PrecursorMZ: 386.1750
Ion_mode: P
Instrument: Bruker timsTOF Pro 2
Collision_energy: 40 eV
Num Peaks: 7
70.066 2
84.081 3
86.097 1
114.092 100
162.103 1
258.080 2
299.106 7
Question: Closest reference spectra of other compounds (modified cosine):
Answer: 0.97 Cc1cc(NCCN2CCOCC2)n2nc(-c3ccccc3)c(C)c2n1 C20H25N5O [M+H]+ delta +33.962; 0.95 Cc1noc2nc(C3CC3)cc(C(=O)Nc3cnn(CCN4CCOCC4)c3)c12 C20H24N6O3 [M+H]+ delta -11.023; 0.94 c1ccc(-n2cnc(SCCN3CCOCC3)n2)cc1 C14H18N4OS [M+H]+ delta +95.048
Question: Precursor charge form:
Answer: [M+H]+
Question: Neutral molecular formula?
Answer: C20H24ClN5O
Question: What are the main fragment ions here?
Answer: 299.106 C16H16ClN4+, 114.092 C6H12NO+, 84.081 C5H10N+
Question: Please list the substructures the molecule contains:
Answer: tertiary amine; benzene ring; morpholine; pyrazole; pyrimidine; aryl chloride
Question: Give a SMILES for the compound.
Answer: c1cc(-c2nn3c(NCCN4CCOCC4)cc(C)nc3c2C)ccc1Cl
